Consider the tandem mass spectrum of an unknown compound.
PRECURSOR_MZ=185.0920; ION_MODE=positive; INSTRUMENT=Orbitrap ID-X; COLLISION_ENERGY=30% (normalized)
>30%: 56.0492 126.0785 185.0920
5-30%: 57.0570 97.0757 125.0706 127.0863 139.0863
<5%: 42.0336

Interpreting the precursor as [M+H]+ gives M = 185.0920 - 1.0073, i.e. 184.0847 Da.
2 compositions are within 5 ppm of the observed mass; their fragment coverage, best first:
C8H12N2O3 -0.4 ppm, 100%
C6H14F2N2S +0.8 ppm, 56%
Fragment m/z 126.0785 (C6H10N2O+) is derivable from C8H12N2O3 only; C6H14F2N2S lacks the atoms for it.
Scoring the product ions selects C8H12N2O3 (mass error -0.4 ppm, RDBE 4).
Here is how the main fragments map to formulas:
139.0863 C7H11N2O+, loss of formic acid (or H2O + CO) (CH2O2)
127.0863 C6H11N2O+, loss of C2H2O2
126.0785 C6H10N2O+, loss of C2H3O2
125.0706 C6H9N2O+, loss of acetic acid (C2H4O2)
97.0757 C5H9N2+, loss of C3H4O3
Everything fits Cc1nn(C)c(C)c1OCC(=O)O, a C8H12N2O3 molecule.
